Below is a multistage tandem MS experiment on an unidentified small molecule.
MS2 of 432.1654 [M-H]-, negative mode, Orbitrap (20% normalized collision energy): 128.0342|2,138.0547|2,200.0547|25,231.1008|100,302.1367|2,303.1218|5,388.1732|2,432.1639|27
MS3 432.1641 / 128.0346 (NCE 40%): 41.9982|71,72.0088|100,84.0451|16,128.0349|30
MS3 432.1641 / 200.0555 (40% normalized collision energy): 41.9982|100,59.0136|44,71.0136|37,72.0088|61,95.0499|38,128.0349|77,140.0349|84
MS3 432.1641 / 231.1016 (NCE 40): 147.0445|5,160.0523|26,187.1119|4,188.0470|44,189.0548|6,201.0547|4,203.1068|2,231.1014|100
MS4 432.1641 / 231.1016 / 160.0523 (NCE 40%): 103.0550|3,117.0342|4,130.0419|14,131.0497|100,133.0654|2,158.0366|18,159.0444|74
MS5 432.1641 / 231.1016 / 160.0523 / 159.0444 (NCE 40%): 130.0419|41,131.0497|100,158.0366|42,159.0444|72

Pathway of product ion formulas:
C22H26NO8-, minus C17H20O5 gives C5H6NO3-
C22H26NO8-, minus C14H16O3 gives C8H10NO5-
C22H26NO8-, minus C8H11NO5 gives C14H15O3-, minus C4H7O gives C10H8O2-, minus H gives C10H7O2-
Which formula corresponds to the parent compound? C22H27NO8
Compound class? Carboxylic acids and derivatives
Canonical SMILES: C(=O)(NC(CCC(=O)O)C(=O)O)C(C)Oc1ccc2c(CCCC)cc(=O)oc2c1C
Compound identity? EiM07-16994
